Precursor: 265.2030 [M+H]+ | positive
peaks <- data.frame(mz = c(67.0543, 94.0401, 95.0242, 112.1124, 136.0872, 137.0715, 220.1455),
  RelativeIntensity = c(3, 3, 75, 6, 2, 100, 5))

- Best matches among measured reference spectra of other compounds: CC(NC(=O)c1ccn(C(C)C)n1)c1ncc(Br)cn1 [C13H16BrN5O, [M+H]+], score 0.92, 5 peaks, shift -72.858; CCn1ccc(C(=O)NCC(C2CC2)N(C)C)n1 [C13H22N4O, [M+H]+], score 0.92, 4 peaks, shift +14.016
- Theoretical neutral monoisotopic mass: 264.1950
- Which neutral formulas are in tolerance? C11H25FN4O2 (-1.6 ppm), C14H24N4O (+2.7 ppm), C12H29N2O2P (-3.6 ppm); 6 CHNOPSFCl formulas within 10 ppm
- What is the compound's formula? C14H24N4O
- Assign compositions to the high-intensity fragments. 220.1455 C12H18N3O+; 137.0715 C7H9N2O+; 112.1124 C7H14N+; 95.0242 C4H3N2O+
- Candidate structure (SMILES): CC(C)n1ccc(C(=O)NC2CCCC2N(C)C)n1
- Instrument: Bruker timsTOF Pro 2
- Energy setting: 40 eV
- Collision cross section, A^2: 167.2
